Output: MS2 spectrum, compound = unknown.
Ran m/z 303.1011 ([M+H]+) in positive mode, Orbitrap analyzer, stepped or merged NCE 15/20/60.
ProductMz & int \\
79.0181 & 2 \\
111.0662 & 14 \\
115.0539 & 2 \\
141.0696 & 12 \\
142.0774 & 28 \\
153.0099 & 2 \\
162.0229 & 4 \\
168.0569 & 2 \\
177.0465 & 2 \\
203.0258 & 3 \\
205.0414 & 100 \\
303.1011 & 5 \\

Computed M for [M+H]+: 303.1011 - 1.0073 = 302.0938
Elemental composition C15H15ClN4O (+1.3 ppm, RDBE 10), picked from 28 formulas within 5 ppm.
Interpreting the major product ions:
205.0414 C12H10ClO+, loss of C3H6N4
162.0229 C10H7Cl+, loss of C5H9N4O
142.0774 C11H10+, loss of C4H6ClN4O
141.0696 C11H9+, loss of C4H7ClN4O
111.0662 C4H7N4+, loss of C11H9ClO
Taken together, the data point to Cc1nc(NCc2ccc(-c3cccc(Cl)c3C)o2)n[nH]1 (C15H15ClN4O).
